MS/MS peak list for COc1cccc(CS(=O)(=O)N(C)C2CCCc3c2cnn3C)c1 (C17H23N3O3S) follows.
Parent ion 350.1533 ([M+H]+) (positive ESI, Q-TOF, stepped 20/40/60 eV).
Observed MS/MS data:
108.069:8, 121.067:18, 122.073:11, 135.092:46, 136.089:21, 137.098:13, 150.103:20, 350.154:100
